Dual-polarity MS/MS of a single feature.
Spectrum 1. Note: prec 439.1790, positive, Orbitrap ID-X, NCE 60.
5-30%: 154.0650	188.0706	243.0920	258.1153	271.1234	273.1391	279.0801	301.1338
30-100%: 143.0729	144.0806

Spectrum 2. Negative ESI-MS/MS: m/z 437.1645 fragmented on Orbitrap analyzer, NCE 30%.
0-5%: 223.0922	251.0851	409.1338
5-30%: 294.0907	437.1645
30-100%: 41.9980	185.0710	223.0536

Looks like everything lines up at 438.1717 from 439.1790 as [M+H]+; 438.1718 from 437.1645 as [M-H]- neutral.
formula: C23H26N4O3S
fragments: from the [M+H]+ precursor, 301.1338 C20H17N2O+, 279.0801 C13H15N2O3S+, 154.0650 C11H8N+, 144.0806 C10H10N+, 143.0729 C10H9N+
name: 5-(DIMETHYLSULFAMOYL)-1-ETHYL-N-[2-(1H-INDOL-3-YL)ETHYL]-1H-INDOLE-2-CARBOXAMIDE
smiles: CCn1c(C(=O)NCCc2c[nH]c3ccccc23)cc2cc(S(=O)(=O)N(C)C)ccc21
